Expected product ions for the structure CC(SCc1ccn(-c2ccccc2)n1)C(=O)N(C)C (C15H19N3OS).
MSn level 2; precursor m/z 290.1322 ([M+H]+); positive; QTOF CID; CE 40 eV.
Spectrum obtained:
W, below 5%: 77.039, 103.055, 156.069
M, 5-30%: 116.050, 117.057, 130.065
S, above 30% of base peak: 157.077
